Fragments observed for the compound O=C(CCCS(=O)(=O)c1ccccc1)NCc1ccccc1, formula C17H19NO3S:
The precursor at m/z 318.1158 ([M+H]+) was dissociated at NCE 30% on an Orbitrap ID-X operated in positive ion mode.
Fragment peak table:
mz	RelativeIntensity
91.0542	1000
183.0475	381
211.0425	200
108.0807	100
229.0532	81
176.1071	62
141.0006	39
